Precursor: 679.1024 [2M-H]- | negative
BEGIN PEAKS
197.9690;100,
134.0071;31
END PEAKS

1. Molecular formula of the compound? C14H16N2O4S2
2. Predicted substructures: carboxylic acid; sulfonamide; pyridine; piperidine; thiophene
3. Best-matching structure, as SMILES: CC1CCCN(S(=O)(=O)c2cnc3ccsc3c2)C1C(=O)O
4. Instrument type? Bruker timsTOF Pro 2
5. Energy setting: 60 eV
6. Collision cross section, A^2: 233.3
